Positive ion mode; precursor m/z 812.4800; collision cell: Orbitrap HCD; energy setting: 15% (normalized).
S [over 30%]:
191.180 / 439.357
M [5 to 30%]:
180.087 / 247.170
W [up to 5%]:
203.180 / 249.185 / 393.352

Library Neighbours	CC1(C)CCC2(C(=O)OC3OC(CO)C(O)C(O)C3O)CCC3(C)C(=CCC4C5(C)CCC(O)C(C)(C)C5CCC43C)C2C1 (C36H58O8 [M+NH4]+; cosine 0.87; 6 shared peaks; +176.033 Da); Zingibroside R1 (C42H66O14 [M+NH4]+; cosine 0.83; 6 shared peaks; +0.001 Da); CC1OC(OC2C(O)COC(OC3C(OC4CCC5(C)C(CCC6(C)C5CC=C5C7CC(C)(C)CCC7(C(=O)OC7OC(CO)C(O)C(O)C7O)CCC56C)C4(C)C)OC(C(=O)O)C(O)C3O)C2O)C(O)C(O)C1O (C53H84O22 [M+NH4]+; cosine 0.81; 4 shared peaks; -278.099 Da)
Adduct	[M+NH4]+
Formula	C42H66O14
Class	Lipids and lipid-like molecules > Prenol lipids > Terpene glycosides
Np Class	Terpenoids > Triterpenoids > Oleanane triterpenoids
Groups	carboxylic acid; ester; alcohol; glycoside
Name	Wedelin
Smiles	OC1C(CO)OC(OC(=O)C23CCC(C)(C)CC2C2=CCC4C5(C)CCC(OC6OC(C(=O)O)C(O)C(O)C6O)C(C)(C)C5CCC4(C)C2(C)CC3)C(O)C1O
